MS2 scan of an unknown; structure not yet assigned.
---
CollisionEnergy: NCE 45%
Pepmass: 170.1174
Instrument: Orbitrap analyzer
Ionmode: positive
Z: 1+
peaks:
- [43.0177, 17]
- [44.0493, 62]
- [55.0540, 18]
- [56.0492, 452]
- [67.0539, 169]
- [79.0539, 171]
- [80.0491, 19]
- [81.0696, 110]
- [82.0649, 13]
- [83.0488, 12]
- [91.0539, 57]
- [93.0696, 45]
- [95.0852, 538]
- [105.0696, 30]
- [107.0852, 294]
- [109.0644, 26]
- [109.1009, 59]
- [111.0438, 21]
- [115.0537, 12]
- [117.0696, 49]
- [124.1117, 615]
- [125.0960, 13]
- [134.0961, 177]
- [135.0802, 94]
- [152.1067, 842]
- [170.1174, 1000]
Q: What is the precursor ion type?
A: [M+H]+
Q: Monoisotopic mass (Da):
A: 169.1103
Q: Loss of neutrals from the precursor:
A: H2O (water) to 152.1067; CH2O2 (formic acid (or H2O + CO)) to 124.1117
Q: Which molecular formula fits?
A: C9H15NO2
Q: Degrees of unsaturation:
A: 3
Q: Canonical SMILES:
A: O=C(O)C1C2CCCC1CNC2
